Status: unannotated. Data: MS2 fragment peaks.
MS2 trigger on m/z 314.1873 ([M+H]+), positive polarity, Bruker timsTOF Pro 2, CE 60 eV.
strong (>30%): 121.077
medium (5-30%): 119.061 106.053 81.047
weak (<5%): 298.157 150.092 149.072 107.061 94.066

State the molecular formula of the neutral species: C18H23N3O2. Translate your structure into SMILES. Cc1cc(O)c(C(C)C)cc1NC(=O)C1CCn2ccnc2C1.
